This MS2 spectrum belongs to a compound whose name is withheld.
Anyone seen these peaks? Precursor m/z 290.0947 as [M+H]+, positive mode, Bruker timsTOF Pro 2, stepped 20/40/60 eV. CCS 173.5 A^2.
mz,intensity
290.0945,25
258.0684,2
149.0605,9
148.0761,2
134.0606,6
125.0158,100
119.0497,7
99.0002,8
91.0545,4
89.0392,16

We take [M+H]+, so the intact neutral weighs 290.0947 - 1.0073 = 289.0874 Da.
formula_candidates=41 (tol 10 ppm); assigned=C16H16ClNO2; error=+1.6 ppm; rdbe=9
Reading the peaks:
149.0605 C9H9O2+, loss of C7H8ClN
134.0606 C8H8NO+, loss of C8H9ClO
125.0158 C7H6Cl+, loss of C9H11NO2; chlorobenzyl
119.0497 C8H7O+, loss of C8H10ClNO
89.0392 C7H5+, loss of C9H12ClNO2
Fragments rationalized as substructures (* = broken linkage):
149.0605 *C(=O)c1cccc(COC)c1
125.0158 *Cc1cccc(Cl)c1
119.0497 *c1cccc(COC)c1
We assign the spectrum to N-[(3-chlorophenyl)methyl]-3-(methoxymethyl)benzamide, formula C16H16ClNO2, SMILES C(NC(=O)c1cccc(COC)c1)c1cccc(Cl)c1.
